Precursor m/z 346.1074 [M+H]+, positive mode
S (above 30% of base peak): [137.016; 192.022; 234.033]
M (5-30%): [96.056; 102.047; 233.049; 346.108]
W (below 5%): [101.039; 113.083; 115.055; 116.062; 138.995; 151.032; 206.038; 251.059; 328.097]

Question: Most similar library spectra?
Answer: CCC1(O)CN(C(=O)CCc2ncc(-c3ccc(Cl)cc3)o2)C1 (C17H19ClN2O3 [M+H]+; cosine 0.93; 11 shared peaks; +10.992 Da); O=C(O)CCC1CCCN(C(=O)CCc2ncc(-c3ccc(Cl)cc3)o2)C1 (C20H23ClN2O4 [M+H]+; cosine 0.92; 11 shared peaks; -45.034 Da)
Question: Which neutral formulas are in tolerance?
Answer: C16H16ClN5O2 (+2.5 ppm), C13H19F4NO3S (-6.0 ppm), C10H21Cl2N5O4 (+8.9 ppm); 79 CHNOPSFCl formulas within 10 ppm
Question: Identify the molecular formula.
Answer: C16H16ClN5O2
Question: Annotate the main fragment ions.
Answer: 234.033 C12H9ClNO2+, 233.049 C12H10ClN2O+, 206.038 C11H9ClNO+, 192.022 C10H7ClNO+, 96.056 C4H6N3+
Question: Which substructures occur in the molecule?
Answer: amide; benzene ring; aryl chloride
Question: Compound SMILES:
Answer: CC(NC(=O)CCc1ncc(-c2ccc(Cl)cc2)o1)c1nc[nH]n1
Question: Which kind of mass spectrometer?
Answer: Bruker timsTOF Pro 2
Question: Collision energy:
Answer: 20/40/60 eV combined
Question: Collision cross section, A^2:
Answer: 188.7
